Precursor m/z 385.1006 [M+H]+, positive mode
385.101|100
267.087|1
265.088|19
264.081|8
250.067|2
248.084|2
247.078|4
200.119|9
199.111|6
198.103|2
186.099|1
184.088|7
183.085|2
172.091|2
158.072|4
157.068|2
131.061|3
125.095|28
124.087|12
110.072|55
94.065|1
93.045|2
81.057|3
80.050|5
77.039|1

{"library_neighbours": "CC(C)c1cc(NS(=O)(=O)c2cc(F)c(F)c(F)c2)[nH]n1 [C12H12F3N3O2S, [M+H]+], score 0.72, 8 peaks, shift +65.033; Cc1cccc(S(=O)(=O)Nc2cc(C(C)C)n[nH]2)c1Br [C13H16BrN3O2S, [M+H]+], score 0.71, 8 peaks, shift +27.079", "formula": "C15H20N4O4S2", "rdbe": "8", "smiles": "CC(C)c1cc(NS(=O)(=O)c2ccc(S(=O)(=O)NC3CC3)cc2)[nH]n1", "instrument": "Bruker timsTOF Pro 2", "collision_energy": "20/40/60 eV combined", "ccs": "198.2"}
